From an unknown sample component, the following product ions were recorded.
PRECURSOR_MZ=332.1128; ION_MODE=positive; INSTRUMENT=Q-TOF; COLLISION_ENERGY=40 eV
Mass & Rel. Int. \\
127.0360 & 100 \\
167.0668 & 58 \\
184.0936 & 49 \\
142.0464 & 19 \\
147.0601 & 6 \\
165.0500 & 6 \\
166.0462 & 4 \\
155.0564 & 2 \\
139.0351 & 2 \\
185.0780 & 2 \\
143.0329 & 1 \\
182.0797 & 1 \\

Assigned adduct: [M+H]+. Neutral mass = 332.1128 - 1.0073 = 331.1055 Da.
Of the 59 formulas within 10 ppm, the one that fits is C15H19F2NO3S (+0.5 ppm, RDBE 6).
Diagnostic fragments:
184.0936 C10H12F2N+, loss of C5H8O3S
167.0668 C10H9F2+, loss of C5H11NO3S
166.0462 C9H6F2N+, loss of C6H14O3S
165.0500 C10H7F2+, loss of C5H13NO3S
147.0601 C10H8F+, loss of C5H12FNO3S
142.0464 C7H6F2N+, loss of C8H14O3S
127.0360 C7H5F2+, loss of C8H15NO3S
ID: CCCS(=O)(=O)CC(=O)NC(c1cc(F)ccc1F)C1CC1  FORMULA: C15H19F2NO3S
